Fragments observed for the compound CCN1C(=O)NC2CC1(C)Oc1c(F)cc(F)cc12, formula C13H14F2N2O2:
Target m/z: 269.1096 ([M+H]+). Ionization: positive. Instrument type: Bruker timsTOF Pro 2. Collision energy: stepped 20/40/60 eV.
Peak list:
269.110 (13, C13H15F2N2O2+), 181.047 (100, C10H7F2O+), 151.036 (5, C9H5F2+), 133.045 (17), 127.036 (12, C7H5F2+)
